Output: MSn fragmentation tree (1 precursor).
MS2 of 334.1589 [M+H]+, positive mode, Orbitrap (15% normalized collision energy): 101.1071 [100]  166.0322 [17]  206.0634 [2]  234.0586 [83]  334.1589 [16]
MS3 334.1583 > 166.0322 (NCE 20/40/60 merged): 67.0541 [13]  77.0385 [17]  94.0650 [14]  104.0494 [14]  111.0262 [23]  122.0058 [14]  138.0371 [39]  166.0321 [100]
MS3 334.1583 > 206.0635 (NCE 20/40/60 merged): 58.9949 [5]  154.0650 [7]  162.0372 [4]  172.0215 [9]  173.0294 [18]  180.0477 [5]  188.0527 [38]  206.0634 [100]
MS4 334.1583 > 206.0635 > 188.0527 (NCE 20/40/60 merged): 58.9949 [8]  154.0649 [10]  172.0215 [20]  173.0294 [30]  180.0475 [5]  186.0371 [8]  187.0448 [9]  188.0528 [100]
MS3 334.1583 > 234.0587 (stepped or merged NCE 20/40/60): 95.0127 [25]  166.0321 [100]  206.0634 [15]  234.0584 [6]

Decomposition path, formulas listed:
C17H24N3O2S+ -(C9H16N2O)-> C8H8NOS+
C17H24N3O2S+ -(C6H12N2O)-> C11H12NOS+ -(H2O)-> C11H10NS+
C17H24N3O2S+ -(C5H12N2)-> C12H12NO2S+
{"formula": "C17H23N3O2S", "smiles": "Cc1sc(NC(=O)c2ccco2)c(CN2CCN(C)CC2)c1C"}
